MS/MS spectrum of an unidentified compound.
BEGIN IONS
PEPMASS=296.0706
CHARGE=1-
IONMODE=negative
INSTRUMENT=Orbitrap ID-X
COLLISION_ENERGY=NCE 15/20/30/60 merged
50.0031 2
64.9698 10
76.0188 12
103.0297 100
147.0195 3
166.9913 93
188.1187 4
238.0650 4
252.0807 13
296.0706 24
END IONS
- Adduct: [M-H]-
- State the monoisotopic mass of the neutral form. 297.0783
- Give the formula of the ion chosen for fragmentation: C12H14N3O4S-
- Annotate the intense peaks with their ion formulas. 252.0807 C11H14N3O2S-, 238.0650 C10H12N3O2S-, 166.9913 C6H3N2O2S-, 103.0297 C6H3N2-, 76.0188 C5H2N-, 64.9698 HO2S-
- Propose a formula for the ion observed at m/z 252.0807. C11H14N3O2S-
- Which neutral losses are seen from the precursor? CO2 (carbon dioxide) to 252.0807
- Assigned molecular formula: C12H15N3O4S
- What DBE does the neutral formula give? 7
- Structural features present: carboxylic acid, nitrile, sulfonamide, pyridine
- What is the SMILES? CC(C)CN(CC(=O)O)S(=O)(=O)c1cncc(C#N)c1
